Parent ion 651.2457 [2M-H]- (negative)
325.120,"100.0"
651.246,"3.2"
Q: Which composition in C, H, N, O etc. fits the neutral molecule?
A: C18H18N2O4
Q: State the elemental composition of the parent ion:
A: C36H35N4O8-
Q: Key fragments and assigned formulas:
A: 325.120 C18H17N2O4-
Q: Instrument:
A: Bruker timsTOF Pro 2
Q: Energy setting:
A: 20 eV
Q: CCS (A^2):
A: 254.1
